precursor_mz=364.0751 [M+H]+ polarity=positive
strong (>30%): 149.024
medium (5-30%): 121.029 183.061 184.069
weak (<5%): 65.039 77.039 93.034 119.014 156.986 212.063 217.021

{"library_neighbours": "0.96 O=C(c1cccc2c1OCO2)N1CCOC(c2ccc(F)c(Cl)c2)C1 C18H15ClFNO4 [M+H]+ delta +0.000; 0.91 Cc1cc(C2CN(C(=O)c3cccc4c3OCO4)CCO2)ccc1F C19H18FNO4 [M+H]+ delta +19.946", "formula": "C18H15ClFNO4", "fragments": "93.034 C6H5O+", "smiles": "O=C(c1cccc2c1OCO2)N1CCOC(c2ccc(F)cc2Cl)C1", "instrument": "Bruker timsTOF Pro 2", "collision_energy": "60 eV", "ccs": "177.0"}
